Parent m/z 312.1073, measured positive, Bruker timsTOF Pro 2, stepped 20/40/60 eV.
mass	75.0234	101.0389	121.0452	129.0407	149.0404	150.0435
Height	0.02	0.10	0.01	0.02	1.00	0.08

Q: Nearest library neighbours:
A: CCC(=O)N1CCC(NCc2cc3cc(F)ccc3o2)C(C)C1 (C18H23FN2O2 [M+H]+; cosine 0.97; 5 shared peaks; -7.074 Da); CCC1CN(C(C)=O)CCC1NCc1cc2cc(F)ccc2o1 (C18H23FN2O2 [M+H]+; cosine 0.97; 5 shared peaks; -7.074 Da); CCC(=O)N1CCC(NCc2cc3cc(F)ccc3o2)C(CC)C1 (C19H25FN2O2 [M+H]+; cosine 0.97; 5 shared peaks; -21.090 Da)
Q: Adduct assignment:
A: [M+H]+
Q: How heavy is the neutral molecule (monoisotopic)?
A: 311.0991
Q: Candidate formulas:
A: C15H16ClF2N3 (-0.2 ppm), C15H18FNO3S (+2.8 ppm), C15H13N5O3 (-5.8 ppm), C13H18ClN5S (+9.3 ppm); 42 CHNOPSFCl formulas within 10 ppm
Q: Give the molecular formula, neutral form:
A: C15H18FNO3S
Q: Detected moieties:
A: sulfone, tertiary amine, benzene ring, furan, aryl fluoride
Q: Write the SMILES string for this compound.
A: CC1(C)CN(Cc2cc3cc(F)ccc3o2)CCS1(=O)=O
